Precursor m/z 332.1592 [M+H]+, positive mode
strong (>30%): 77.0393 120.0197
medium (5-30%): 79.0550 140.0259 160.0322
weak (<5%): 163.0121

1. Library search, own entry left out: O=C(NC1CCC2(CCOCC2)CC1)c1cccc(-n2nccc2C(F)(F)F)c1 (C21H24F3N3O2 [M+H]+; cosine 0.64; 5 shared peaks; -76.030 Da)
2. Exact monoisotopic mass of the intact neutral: 331.1508
3. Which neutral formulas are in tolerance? C12H21F4N3O3 (+0.1 ppm), C15H20F3N3O2 (+3.5 ppm), C12H24F3N3O2S (-6.7 ppm); 43 CHNOPSFCl formulas within 10 ppm
4. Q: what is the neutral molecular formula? C15H20F3N3O2
5. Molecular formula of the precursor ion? C15H21F3N3O2+
6. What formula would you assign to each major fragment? 163.0121 C5H2F3N2O+; 160.0322 C5H4F2N3O+
7. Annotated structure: OCC1C=CC(NC(=O)c2cnn(C(C)(C)C)c2C(F)(F)F)C1
8. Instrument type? Bruker timsTOF Pro 2
9. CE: 60 eV
